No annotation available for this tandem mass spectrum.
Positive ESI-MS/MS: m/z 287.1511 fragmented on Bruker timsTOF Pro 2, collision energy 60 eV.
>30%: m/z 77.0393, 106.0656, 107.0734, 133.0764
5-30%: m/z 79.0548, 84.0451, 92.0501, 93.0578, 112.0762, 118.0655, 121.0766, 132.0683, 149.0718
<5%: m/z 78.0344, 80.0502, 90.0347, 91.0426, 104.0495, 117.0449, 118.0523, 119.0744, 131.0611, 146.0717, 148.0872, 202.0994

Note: [M+H]+ assumed; M = 287.1511 - 1.0073 = 286.1438 Da.
Neutral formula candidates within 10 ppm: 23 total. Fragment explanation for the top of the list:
C12H19FN4O3 -1.0 ppm, 98%
C15H18N4O2 +3.0 ppm, 100%
C8H15FN10O +8.4 ppm, 100%
C12H22N4O2S -8.8 ppm, 97%
Result: C15H18N4O2 (+3.0 ppm, RDBE 9). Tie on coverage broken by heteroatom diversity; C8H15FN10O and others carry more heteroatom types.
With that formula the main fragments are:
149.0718 C8H9N2O+, loss of C7H10N2O
107.0734 C7H9N+, loss of C8H10N3O2
106.0656 C7H8N+, loss of C8H11N3O2
93.0578 C6H7N+, loss of C9H12N3O2
92.0501 C6H6N+, loss of C9H13N3O2
84.0451 C4H6NO+, loss of C11H13N3O
77.0393 C6H5+, loss of C9H14N4O2
Annotated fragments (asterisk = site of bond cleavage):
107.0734 *Cc1ccc(C)nc1
106.0656 *Cc1ccc(C)nc1
93.0578 *c1ccc(C)nc1
92.0501 *c1ccc(C)nc1
Match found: C15H18N4O2 / CCN1CC(c2nc(Cc3ccc(C)nc3)no2)CC1=O
